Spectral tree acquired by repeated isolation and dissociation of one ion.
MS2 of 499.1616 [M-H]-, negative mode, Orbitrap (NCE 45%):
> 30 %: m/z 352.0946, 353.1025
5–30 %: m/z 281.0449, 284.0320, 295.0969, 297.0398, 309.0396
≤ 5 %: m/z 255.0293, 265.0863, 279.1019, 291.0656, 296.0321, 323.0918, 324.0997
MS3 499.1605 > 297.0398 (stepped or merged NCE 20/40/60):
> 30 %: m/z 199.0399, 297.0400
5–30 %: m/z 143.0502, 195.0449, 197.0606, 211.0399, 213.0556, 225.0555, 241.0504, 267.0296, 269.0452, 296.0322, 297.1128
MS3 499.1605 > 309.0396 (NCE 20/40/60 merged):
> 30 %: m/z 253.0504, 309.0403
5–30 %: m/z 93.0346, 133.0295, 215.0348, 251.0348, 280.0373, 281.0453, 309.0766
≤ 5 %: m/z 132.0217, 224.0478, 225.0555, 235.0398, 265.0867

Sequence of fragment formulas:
C26H27O10- -(C10H18O4)-> C16H9O6-
C26H27O10- -(C9H18O4)-> C17H9O6-
Question: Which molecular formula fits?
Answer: C26H28O10
Question: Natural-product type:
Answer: Shikimates and Phenylpropanoids > Flavonoids > Flavonols
Question: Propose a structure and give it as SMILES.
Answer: CC(C)=CCc1c(O)cc(O)c2c(=O)c(OC3OC(C)C(O)C(O)C3O)c(-c3ccc(O)cc3)oc12
Question: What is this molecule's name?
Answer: Baohuoside II
Question: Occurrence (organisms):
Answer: Epimedium sagittatum, Epimedium wushanense, Epimedium pubescens, among others
